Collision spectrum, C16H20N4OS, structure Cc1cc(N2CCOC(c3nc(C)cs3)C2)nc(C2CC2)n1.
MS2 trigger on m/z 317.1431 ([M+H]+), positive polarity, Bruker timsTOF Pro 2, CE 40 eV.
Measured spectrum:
strong (>30%): 162.103 176.083 176.119 218.129 317.144
medium (5-30%): 100.022 110.061 124.022 126.038 133.077 135.093 149.108 190.098 204.114 246.106 261.094
